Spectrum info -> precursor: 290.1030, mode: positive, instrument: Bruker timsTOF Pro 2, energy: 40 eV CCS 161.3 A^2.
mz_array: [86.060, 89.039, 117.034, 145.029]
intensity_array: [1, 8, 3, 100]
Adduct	[M+H]+
Neutral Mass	289.0950
Precursor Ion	C15H16NO5+
Fragments	145.029 C9H5O2+, 89.039 C7H5+
Formula	C15H15NO5
Rdbe	9
Groups	carboxylic acid, amide, benzene ring, morpholine, furan
Name	2-[4-(1-benzofuran-3-carbonyl)morpholin-2-yl]acetic acid
Smiles	O=C(O)CC1CN(C(=O)c2coc3ccccc23)CCO1
